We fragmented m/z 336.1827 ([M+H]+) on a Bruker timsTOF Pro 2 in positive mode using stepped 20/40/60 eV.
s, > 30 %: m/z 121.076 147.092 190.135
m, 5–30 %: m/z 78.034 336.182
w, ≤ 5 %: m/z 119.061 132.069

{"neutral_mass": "335.1746", "precursor_ion": "C19H22N5O+", "fragments": "190.135 C11H16N3+; 147.092 C9H11N2+; 121.076 C7H9N2+", "formula": "C19H21N5O", "rdbe": "12", "groups": "tertiary amine, aniline nitrogen, benzene ring, pyridine, piperazine, pyrimidine", "smiles": "N1(C(C)c2nc3ccccc3c(=O)[nH]2)CCN(c2ccccn2)CC1"}
